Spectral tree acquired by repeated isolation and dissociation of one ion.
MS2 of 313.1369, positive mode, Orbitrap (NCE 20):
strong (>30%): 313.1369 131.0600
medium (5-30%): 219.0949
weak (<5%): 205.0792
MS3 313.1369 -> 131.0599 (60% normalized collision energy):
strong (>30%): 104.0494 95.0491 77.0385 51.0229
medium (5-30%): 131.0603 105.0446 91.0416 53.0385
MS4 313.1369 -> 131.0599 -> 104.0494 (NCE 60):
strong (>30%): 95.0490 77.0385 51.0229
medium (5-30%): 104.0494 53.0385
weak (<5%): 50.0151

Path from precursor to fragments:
C18H21N2OS+ -(C10H14OS)-> C8H7N2+ -(CHN)-> C7H6N+
1. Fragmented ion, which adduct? [M+H]+
2. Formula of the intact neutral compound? C18H20N2OS
3. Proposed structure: Cc1cccc(OCCCSCc2nc3ccccc3[nH]2)c1
